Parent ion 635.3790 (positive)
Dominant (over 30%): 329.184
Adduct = [2M+Na]+
Formula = C17H26N2O3
Fragments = 329.184 C17H26N2NaO3+
Instrument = Bruker timsTOF Pro 2
Collision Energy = 40 eV
Ccs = 249.9
